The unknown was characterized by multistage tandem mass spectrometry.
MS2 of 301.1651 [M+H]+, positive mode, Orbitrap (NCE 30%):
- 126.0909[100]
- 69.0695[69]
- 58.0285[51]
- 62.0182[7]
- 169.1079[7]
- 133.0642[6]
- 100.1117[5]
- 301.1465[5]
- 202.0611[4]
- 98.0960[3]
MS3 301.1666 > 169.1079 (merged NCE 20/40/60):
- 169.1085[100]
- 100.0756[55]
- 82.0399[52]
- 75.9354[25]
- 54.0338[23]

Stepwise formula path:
C16H21N4O2+ -(C9H8O)-> C7H13N4O+
formula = C16H20N4O2
smiles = CN(C(=O)NCc1noc(-c2ccccc2)n1)C1CCCC1
